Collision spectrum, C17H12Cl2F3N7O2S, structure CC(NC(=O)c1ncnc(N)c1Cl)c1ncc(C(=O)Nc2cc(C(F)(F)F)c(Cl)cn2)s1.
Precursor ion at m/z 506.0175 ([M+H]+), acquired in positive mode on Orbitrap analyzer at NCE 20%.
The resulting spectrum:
HIGH (> 30 %): m/z 334.0028 / 173.0227 [C5H6ClN4O+]
MID (5–30 %): m/z 506.0177 [C17H13Cl2F3N7O2S+] / 112.0215 [C5H6NS+]
LOW (≤ 5 %): m/z 280.9764 / 199.0382 [C7H8ClN4O+]
